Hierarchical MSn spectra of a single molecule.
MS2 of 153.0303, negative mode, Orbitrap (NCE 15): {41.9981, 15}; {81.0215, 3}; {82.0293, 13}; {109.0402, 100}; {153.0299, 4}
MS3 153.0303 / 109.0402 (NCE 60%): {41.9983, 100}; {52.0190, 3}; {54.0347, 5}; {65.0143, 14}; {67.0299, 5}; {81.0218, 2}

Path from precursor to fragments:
C6H5N2O3-, minus CO2 gives C5H5N2O-
adduct: [M-H]-
formula: C6H6N2O3
smiles: O=C(O)Cn1cccnc1=O
